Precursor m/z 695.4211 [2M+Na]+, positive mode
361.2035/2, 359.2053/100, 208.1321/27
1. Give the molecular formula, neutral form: C17H28N4O3
2. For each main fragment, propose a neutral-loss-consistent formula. 359.2053 C17H28N4NaO3+, 208.1321 C12H18NO2+
3. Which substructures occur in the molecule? urea, pyrazole
4. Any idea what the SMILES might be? c1ccnn1CC(C)NC(=O)N(CC1CCCO1)CC1CCCO1
5. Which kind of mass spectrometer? Bruker timsTOF Pro 2
6. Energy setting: 60 eV
7. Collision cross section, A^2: 260.6
